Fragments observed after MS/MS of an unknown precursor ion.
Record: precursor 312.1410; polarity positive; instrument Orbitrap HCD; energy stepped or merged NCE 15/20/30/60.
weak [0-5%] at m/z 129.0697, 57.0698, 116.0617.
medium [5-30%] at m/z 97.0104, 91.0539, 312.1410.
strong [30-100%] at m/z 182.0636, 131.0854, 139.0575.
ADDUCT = [M+H]+
NEUTRAL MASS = 311.1344
PRECURSOR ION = C19H22NOS+
FRAGMENTS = 182.0636 C9H12NOS+, 139.0575 C8H11S+, 131.0854 C10H11+
DIAGNOSTIC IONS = 91.0539 = benzyl/tropylium, 57.0698 = butyl cation
FORMULA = C19H21NOS
RDBE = 10
GROUPS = amide, benzene ring, thiophene
SMILES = O=C(NC1CCCc2ccccc21)c1csc2c1CCCC2
